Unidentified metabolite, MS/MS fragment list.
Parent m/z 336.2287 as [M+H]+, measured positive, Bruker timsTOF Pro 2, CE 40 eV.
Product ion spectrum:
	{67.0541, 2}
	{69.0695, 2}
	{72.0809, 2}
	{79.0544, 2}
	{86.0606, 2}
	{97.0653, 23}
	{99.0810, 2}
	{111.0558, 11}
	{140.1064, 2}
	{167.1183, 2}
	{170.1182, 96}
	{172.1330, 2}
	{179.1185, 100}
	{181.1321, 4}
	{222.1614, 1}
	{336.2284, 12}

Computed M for [M+H]+: 336.2287 - 1.0073 = 335.2214
Considering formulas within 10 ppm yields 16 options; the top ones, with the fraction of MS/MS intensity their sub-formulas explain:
C18H29N3O3 +1.6 ppm, 96%
C11H26FN9O2 +6.2 ppm, 59%
C14H25N9O +9.6 ppm, 59%
On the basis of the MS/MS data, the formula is C18H29N3O3 (+1.6 ppm; 6 rings and double bonds).
Top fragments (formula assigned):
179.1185 C10H15N2O+, loss of C8H15NO2
170.1182 C9H16NO2+, loss of C9H14N2O
111.0558 C5H7N2O+, loss of C13H23NO2
97.0653 C6H9O+, loss of C12H21N3O2
Confirmed: Cn1ccnc1C1OCCCC1CN1CCOC2(CCOCC2)C1 (C18H29N3O3).
Chiral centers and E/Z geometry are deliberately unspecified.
